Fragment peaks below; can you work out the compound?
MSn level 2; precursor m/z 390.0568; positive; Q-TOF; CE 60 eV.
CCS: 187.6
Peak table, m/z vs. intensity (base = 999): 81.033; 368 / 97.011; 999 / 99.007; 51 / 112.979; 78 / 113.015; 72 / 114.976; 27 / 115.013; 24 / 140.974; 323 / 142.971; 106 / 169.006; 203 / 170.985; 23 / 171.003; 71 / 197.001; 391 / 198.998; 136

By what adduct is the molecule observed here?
[M+H]+
What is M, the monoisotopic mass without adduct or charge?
389.0489
MS2 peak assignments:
197.001 C9H6ClO3+, 169.006 C8H6ClO2+, 140.974 C6H2ClO2+, 113.015 C6H6Cl+, 112.979 C5H2ClO+, 97.011 C5H5S+, 81.033 C5H5O+
Q: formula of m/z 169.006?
C8H6ClO2+
The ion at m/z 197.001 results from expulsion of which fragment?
C10H11NOS
Give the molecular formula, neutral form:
C19H16ClNO4S
Groups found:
amide; benzene ring; furan; thiophene; aryl chloride
In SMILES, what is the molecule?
c1c(C(=O)N(Cc2ccco2)Cc2cccs2)cc(Cl)c2c1OCCO2
Name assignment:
8-chloro-N-[(furan-2-yl)methyl]-N-[(thiophen-2-yl)methyl]-2,3-dihydro-1,4-benzodioxine-6-carboxamide
